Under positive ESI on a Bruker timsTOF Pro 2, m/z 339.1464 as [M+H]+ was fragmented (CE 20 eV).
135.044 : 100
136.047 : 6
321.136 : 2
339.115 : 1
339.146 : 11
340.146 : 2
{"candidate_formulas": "C12H23ClF4N2O2 (+2.1 ppm), C11H23F4N2O3P (+2.6 ppm), C18H18N4O3 (+3.6 ppm); 51 CHNOPSFCl formulas within 10 ppm", "formula": "C18H18N4O3", "fragments": "135.044 C8H7O2+", "name": "2-methoxy-N-{3-[2-(1H-1,2,4-triazol-1-yl)ethoxy]phenyl}benzamide", "smiles": "COc1ccccc1C(=O)Nc1cccc(OCCn2cncn2)c1"}
